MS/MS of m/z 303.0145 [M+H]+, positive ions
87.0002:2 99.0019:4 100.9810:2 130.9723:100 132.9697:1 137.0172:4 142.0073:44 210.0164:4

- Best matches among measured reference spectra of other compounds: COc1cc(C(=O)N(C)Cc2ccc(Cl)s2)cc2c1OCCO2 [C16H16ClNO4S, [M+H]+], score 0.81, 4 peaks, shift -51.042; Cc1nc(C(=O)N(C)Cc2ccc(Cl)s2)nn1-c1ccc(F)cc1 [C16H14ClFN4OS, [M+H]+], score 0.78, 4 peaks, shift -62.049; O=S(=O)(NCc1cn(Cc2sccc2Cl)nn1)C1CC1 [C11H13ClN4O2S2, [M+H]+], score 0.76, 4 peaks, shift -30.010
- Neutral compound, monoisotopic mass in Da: 302.0063
- Formulas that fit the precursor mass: C10H11ClN4OS2 (+3.1 ppm), C9H8Cl2N6O2 (-4.5 ppm), C13H7N2O5P (-6.7 ppm); 73 CHNOPSFCl formulas within 10 ppm
- Which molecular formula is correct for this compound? C10H11ClN4OS2
- Deduce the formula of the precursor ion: C10H12ClN4OS2+
- Substance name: 3-[(5-chlorothiophen-2-yl)methyl]-3-methyl-1-(5-methyl-1,3,4-thiadiazol-2-yl)urea
- Please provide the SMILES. O=C(Nc1nnc(C)s1)N(C)Cc1ccc(Cl)s1
- Which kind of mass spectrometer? Bruker timsTOF Pro 2
- Energy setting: 40 eV
- CCS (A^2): 166.4
